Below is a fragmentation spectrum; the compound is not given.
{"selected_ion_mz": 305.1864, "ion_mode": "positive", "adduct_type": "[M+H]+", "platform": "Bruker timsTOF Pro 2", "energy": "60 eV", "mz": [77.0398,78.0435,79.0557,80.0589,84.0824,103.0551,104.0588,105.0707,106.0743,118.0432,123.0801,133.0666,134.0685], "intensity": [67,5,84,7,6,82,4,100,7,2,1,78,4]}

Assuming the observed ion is [M+H]+, M is 305.1864 - 1.0073 = 304.1791 Da.
Within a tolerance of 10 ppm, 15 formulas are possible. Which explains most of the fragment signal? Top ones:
C17H24N2O3 +1.4 ppm, 98%
C11H25N6O2P +4.8 ppm, 62%
C10H21FN8O2 +6.5 ppm, 80%
C15H21FN6 -6.7 ppm, 76%
The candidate C17H24N2O3 wins on explained fragment intensity; error +1.4 ppm, RDBE 7.
Fragment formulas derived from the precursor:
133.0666 C9H9O+, loss of C8H16N2O2
105.0707 C8H9+, loss of C9H16N2O3
103.0551 C8H7+, loss of C9H18N2O3
84.0824 C5H10N+, loss of C12H15NO3; tetrahydropyridinium (piperidine type)
79.0557 C6H7+, loss of C11H18N2O3
77.0398 C6H5+, loss of C11H20N2O3; phenyl
The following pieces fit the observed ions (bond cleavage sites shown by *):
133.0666 *C(=O)c1ccc(CC)cc1
105.0707 *c1ccc(CC)cc1
103.0551 *c1ccc(CC)cc1
84.0824 *C1CCN(*)CC1
The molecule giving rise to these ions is CCOC(=O)N1CCC(NC(=O)c2ccc(CC)cc2)CC1 (C17H24N2O3).
